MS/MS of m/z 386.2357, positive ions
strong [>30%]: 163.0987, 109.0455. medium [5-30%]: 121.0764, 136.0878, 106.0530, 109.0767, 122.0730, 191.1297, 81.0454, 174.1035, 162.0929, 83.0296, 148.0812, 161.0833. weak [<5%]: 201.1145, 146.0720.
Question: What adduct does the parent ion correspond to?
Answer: [M+H]+
Question: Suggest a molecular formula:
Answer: C21H28FN5O
Question: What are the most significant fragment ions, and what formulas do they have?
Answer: 162.0929 C10H12NO+, 109.0455 C7H6F+
Question: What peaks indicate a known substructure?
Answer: 109.0455 = fluorobenzyl
Question: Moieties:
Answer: amide, primary amine, benzene ring, pyrrolidine, pyrimidine, aryl fluoride
Question: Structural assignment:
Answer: Cc1nc(C(=O)N(Cc2cccc(F)c2)C(C)C)nc(N2CCC(N)C2)c1C
Question: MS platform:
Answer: Bruker timsTOF Pro 2
Question: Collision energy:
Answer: 60 eV
Question: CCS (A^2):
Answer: 192.5
